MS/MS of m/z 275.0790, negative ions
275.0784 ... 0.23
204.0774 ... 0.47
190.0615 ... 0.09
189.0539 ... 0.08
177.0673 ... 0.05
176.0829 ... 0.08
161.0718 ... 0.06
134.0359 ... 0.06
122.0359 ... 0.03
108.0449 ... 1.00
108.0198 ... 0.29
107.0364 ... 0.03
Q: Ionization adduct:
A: [M-H]-
Q: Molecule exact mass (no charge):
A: 276.0859
Q: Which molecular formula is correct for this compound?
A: C12H12N4O4
Q: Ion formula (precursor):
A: C12H11N4O4-
Q: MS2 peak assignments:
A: 134.0359 C6H4N3O-, 108.0449 C6H6NO-, 108.0198 C4H2N3O-
Q: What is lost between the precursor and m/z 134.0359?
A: C6H7NO3
Q: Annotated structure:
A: O=C(O)Cn1cc(NC(=O)c2cc(C3CC3)on2)cn1
Q: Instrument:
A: Bruker timsTOF Pro 2
Q: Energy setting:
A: 20 eV
Q: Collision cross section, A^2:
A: 170.2
